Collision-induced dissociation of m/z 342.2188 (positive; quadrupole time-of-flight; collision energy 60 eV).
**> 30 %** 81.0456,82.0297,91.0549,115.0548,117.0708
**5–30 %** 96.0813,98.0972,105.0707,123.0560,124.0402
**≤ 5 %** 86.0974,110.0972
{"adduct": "[M+H]+", "neutral_mass": "341.2103", "precursor_ion": "C20H28N3O2+", "fragments": "117.0708 C9H9+, 115.0548 C9H7+, 91.0549 C7H7+, 82.0297 C4H4NO+, 81.0456 C4H5N2+", "diagnostic_ions": "91.0549 = benzyl/tropylium", "formula": "C20H27N3O2", "rdbe": "9", "groups": "amide; tertiary amine; benzene ring; piperidine", "smiles": "Cc1noc(C)c1C(=O)NC(Cc1ccccc1)CN1CCCCC1"}
